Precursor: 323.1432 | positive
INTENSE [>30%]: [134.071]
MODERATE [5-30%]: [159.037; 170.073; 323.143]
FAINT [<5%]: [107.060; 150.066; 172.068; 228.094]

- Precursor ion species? [M+H]+
- Candidate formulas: C14H16F2N6O (+1.7 ppm), C11H17F3N6O2 (-1.8 ppm), C10H21F3N2O6 (+2.3 ppm), C13H20F6O2 (-2.6 ppm), C14H24FO5P (+4.3 ppm); 19 CHNOPSFCl formulas within 5 ppm
- Identify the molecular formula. C14H16F2N6O
- Interpreted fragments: 170.073 C7H9FN3O+, 159.037 C6H5F2N2O+, 150.066 C7H8N3O+, 134.071 C7H8N3+
- Substructures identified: amide, pyrazole
- Proposed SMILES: c1(N2CC(N(C)C(=O)c3cn(C)nc3C(F)F)C2)cnccn1
- Instrument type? Orbitrap ID-X
- Collision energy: 30% (normalized)
